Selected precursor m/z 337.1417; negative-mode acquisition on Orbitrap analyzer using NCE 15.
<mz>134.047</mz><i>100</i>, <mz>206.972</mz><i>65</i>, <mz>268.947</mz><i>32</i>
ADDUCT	[M-H]-
CANDIDATE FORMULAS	C17H18N6O2 (-0.4 ppm), C14H22ClF3N4 (+1.4 ppm), C15H28FO3PS (+2.6 ppm), C14H24F2N2O3S (+4.2 ppm); 27 CHNOPSFCl formulas within 5 ppm
FORMULA	C17H18N6O2
